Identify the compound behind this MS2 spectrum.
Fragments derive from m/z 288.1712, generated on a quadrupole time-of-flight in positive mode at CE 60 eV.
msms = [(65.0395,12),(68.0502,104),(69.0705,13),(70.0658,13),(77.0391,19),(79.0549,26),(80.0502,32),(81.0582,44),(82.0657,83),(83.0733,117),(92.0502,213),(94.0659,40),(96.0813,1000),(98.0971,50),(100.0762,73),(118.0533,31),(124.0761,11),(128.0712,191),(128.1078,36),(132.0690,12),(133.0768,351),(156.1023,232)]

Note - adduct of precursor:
[M+H]+
Exact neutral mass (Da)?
287.1634
Which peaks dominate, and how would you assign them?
156.1023 C8H14NO2+, 133.0768 C8H9N2+, 128.0712 C6H10NO2+, 96.0813 C6H10N+, 92.0502 C6H6N+, 83.0733 C5H9N+, 82.0657 C5H8N+, 68.0502 C4H6N+
Which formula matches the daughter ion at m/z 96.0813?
C6H10N+
Suggest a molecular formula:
C16H21N3O2
Annotated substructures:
ester; methoxy; tertiary amine; benzene ring; piperidine; imidazole
Translate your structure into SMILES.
COC(=O)CN1CCCCC1c1nc2ccccc2n1C
